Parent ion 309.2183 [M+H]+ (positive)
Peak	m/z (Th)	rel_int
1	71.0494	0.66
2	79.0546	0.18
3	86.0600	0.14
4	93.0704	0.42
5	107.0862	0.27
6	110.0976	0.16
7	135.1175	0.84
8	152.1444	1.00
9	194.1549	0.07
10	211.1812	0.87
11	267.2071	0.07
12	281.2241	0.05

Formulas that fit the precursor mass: C15H33O4P (-2.0 ppm), C17H28N2O3 (+3.3 ppm), C15H30F2N2S (+4.0 ppm); 15 CHNOPSFCl formulas within 10 ppm. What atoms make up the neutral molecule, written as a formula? C17H28N2O3. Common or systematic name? N-{1-[8-(oxolane-2-carbonyl)-8-azabicyclo[3.2.1]octan-3-yl]propan-2-yl}acetamide. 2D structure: CC(=O)NC(C)CC1CC2CCC(C1)N2C(=O)C1CCCO1. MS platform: Bruker timsTOF Pro 2. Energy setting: 40 eV. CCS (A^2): 170.1.
